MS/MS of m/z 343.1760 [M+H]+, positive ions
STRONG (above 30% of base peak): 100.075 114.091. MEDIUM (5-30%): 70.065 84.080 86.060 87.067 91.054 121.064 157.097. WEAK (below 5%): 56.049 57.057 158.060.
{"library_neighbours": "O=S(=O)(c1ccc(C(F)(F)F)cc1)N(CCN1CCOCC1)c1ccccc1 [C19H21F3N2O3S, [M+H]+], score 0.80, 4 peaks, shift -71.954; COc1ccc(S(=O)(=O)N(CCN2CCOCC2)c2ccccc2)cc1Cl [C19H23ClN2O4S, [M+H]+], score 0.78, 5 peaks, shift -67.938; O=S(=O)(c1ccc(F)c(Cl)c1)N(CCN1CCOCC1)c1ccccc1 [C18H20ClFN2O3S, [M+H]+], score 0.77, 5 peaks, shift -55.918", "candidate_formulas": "C18H22N4O3 (-1.4 ppm), C15H28F2O4S (+3.2 ppm), C15H31FO3S2 (-3.3 ppm); 25 CHNOPSFCl formulas within 5 ppm", "formula": "C18H22N4O3", "smiles": "Cc1ccccc1OCc1nc(C#N)c(NCCN2CCOCC2)o1", "instrument": "Orbitrap ID-X", "collision_energy": "NCE 60"}
